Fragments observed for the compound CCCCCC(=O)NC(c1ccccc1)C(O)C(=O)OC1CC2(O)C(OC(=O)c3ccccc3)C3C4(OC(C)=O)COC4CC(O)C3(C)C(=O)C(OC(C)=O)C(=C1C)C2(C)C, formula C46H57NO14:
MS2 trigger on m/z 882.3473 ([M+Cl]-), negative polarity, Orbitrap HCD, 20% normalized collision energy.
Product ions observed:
large (>30%): [121.029; 278.139 [C15H20NO4-]; 329.066; 330.070]
